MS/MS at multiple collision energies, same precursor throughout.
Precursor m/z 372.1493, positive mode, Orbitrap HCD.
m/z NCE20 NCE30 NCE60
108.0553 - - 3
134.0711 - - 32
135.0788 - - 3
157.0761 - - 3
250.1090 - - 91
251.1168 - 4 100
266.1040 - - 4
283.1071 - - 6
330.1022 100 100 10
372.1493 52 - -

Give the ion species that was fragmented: [M+H]+
Which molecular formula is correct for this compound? C18H21N5O2S
Molecular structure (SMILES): Cc1ncc(-c2ccnc(Nc3ccc(S(C)(=O)=O)cc3)n2)n1C(C)C
